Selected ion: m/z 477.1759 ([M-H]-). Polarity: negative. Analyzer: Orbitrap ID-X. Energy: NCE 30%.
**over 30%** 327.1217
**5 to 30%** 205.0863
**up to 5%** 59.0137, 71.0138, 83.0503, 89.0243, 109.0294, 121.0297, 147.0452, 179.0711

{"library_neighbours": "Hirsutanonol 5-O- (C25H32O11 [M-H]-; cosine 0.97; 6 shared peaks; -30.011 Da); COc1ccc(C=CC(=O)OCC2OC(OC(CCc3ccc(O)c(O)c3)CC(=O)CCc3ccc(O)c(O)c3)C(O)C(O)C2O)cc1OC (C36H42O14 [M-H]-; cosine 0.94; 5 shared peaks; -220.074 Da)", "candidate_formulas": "C21H28ClFN8S (+0.3 ppm), C24H30O10 (-1.5 ppm), C15H32FN4O10P (-1.7 ppm), C12H32FN10O3PS2 (+2.1 ppm), C17H27F5N4O6 (-4.0 ppm); 148 CHNOPSFCl formulas within 5 ppm", "formula": "C24H30O10", "class": "Diarylheptanoids / Linear diarylheptanoids", "np_class": "Shikimates and Phenylpropanoids > Diarylheptanoids > Linear diarylheptanoids", "name": "Oregonin", "smiles": "O(C(CCc1ccc(O)c(O)c1)CC(=O)CCc1ccc(O)c(O)c1)C1OCC(O)C(O)C1O", "main_family": "Betulaceae"}
